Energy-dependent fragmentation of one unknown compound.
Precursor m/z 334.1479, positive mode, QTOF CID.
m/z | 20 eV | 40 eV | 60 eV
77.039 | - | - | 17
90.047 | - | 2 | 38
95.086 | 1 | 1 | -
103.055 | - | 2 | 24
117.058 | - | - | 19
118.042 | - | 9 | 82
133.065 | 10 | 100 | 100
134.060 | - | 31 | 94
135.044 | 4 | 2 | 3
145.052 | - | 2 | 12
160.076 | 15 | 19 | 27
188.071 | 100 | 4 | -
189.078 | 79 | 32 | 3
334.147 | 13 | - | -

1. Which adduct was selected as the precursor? [M+H]+
2. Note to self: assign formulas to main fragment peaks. 189.078 C11H11NO2+; 188.071 C11H10NO2+; 160.076 C10H10NO+; 145.052 C9H7NO+; 134.060 C8H8NO+; 117.058 C8H7N+; 90.047 C7H6+; 77.039 C6H5+
3. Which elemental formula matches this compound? C18H23NO3S
4. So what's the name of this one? 4-(cyclohexylmethanesulfinylmethyl)-2-(4-methoxyphenyl)-1,3-oxazole
5. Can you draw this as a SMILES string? COc1ccc(-c2nc(CS(=O)CC3CCCCC3)co2)cc1
